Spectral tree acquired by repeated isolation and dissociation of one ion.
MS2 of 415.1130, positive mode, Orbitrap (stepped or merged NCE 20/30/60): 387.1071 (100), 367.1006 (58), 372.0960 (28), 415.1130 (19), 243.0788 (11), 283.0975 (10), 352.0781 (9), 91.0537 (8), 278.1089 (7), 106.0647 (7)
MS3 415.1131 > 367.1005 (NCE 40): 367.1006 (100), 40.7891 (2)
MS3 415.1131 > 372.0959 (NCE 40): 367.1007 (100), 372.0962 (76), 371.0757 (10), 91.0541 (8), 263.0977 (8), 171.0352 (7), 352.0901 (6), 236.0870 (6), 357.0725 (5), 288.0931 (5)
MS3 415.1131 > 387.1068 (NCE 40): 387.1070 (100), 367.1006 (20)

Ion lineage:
C22H16FN6S+ -(FHN2)-> C22H15N4S+
C22H16FN6S+ -(HN3)-> C22H15FN3S+
C22H16FN6S+ -(N2)-> C22H16FN4S+
Q: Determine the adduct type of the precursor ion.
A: [M+H]+
Q: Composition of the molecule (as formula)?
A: C22H15FN6S
Q: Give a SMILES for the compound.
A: Cc1ccc(-n2nnnc2-c2cnc(-c3cccs3)nc2-c2ccccc2F)cc1
Q: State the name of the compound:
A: 4-(2-fluorophenyl)-5-[1-(4-methylphenyl)-1H-tetraazol-5-yl]-2-(2-thienyl)pyrimidine
